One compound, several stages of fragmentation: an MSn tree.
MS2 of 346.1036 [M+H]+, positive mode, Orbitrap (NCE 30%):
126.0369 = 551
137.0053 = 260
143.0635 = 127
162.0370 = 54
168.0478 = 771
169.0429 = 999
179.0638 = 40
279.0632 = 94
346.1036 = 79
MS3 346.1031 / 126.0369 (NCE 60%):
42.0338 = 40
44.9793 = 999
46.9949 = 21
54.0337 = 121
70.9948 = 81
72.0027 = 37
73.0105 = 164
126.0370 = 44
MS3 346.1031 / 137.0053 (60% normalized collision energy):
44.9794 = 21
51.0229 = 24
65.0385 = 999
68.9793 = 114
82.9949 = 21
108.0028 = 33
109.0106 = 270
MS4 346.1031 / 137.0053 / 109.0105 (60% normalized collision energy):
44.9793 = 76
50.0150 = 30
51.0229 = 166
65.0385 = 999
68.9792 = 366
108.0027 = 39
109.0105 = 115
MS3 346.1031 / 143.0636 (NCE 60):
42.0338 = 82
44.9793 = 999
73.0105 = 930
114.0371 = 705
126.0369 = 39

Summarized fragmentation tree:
C17H20N3OS2+, minus C11H12N2OS gives C6H8NS+
C17H20N3OS2+, minus C10H15N3S gives C7H5OS+, minus CO gives C6H5S+
C17H20N3OS2+, minus C11H9NOS gives C6H11N2S+
{"formula": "C17H19N3OS2", "smiles": "n1c(C)csc1CCNC(=O)CC(c1ccsc1)n1cccc1", "name": "EiM08-39271"}
